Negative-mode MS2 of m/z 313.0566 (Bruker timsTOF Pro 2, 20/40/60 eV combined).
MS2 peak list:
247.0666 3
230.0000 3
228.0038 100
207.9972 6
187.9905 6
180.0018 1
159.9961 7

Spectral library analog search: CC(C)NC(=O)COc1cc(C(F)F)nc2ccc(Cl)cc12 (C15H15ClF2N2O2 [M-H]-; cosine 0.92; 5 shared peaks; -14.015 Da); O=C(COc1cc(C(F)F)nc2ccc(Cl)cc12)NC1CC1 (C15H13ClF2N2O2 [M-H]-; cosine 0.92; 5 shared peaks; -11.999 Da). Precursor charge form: [M-H]-. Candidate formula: C14H13ClF2N2O2. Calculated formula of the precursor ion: C14H12ClF2N2O2-. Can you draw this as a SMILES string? CCNC(=O)COc1cc(C(F)F)nc2ccc(Cl)cc12. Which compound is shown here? 2-{[6-chloro-2-(difluoromethyl)quinolin-4-yl]oxy}-N-ethylacetamide.
